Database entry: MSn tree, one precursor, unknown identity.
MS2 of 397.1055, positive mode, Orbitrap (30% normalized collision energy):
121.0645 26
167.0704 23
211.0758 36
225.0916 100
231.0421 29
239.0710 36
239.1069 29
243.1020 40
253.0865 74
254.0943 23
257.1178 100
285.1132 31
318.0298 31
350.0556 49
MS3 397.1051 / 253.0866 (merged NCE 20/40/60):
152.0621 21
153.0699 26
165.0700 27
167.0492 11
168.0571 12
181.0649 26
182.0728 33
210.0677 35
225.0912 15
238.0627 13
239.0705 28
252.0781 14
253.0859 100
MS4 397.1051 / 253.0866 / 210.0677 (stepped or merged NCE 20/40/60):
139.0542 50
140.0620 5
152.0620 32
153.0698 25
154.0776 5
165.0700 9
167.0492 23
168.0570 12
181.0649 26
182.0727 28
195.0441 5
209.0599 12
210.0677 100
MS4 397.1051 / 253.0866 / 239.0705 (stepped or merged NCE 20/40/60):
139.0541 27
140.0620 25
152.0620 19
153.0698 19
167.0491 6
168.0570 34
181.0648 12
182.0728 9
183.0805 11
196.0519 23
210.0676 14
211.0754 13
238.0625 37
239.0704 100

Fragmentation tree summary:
C18H22O8P+, minus C2H9O5P gives C16H13O3+, minus C2H3O gives C14H10O2+
C18H22O8P+, minus C2H9O5P gives C16H13O3+, minus CH2 gives C15H11O3+
- What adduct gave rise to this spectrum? [M+H]+
- State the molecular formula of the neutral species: C18H21O8P
- Structure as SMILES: COc1ccc(C=Cc2cc(OC)c(OC)c(OC)c2)cc1OP(=O)(O)O
- What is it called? Fosbretabulin
